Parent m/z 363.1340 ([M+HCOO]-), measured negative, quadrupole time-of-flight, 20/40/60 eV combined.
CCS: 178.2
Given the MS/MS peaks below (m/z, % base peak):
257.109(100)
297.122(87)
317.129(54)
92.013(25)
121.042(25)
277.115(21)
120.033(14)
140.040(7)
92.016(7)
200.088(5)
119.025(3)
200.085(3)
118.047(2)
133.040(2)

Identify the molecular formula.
C15H18F4N2O
Groups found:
amide; secondary amine; benzene ring; pyrrolidine; trifluoromethyl; aryl fluoride
Suggested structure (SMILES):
Cc1cc(F)ccc1CCNC(=O)C1CNCC1C(F)(F)F
